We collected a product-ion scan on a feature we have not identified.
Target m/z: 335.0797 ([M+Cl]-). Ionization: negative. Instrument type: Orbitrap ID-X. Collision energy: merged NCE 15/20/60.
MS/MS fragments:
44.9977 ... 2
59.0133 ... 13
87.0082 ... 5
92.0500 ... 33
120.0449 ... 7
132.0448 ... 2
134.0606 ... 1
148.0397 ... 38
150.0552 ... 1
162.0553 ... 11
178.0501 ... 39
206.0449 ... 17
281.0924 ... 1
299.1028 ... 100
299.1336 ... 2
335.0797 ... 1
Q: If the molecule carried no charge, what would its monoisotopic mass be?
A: 300.1110
Q: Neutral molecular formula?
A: C16H16N2O4
Q: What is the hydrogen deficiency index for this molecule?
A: 10
Q: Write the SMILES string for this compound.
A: N(C(=O)C(O)C(O)C(=O)Nc1ccccc1)c1ccccc1
Q: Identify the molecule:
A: 2,3-dihydroxy-N,N'-diphenylbutanediamide
